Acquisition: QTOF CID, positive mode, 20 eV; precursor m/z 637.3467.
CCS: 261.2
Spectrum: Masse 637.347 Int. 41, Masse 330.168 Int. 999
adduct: [2M+Na]+
formula: C17H25NO4
fragments: 330.168 C17H25NNaO4+
